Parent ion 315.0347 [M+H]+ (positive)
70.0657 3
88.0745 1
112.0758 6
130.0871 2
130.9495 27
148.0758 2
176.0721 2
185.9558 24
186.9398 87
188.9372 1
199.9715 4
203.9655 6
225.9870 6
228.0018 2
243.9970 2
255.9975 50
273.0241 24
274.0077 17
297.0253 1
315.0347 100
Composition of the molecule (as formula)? C12H15BrN2O3. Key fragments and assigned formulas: 273.0241 C10H14BrN2O2+, 255.9975 C10H11BrNO2+, 186.9398 C6H4BrO2+, 185.9558 C6H5BrNO+, 130.9495 C4H4Br+. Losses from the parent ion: C2H2O (ketene) to 273.0241. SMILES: CC(=O)N1CC(C)(NC(=O)c2cc(C)c(Br)o2)C1. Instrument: Bruker timsTOF Pro 2. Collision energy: stepped 20/40/60 eV. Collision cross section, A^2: 161.6.
